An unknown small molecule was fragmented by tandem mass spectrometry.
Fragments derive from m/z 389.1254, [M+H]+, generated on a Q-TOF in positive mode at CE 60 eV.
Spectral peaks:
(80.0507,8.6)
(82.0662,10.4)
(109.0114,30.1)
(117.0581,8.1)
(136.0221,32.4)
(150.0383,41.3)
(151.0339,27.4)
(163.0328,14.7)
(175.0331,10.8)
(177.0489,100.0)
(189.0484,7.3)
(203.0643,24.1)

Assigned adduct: [M+H]+. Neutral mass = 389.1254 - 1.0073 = 388.1181 Da.
Formula: C19H18F2N4OS, +3.1 ppm, RDBE 12 (one of 159 candidates at 10 ppm).
My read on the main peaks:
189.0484 C10H9N2S+, loss of C9H10F2N2O
163.0328 C8H7N2S+, loss of C11H12F2N2O
82.0662 C5H8N+, loss of C14H11F2N3OS
Answer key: 2-[4-(1,3-benzothiazol-2-yl)piperazin-1-yl]-N-(3,5-difluorophenyl)acetamide (C19H18F2N4OS); SMILES O=C(CN1CCN(c2nc3ccccc3s2)CC1)Nc1cc(F)cc(F)c1
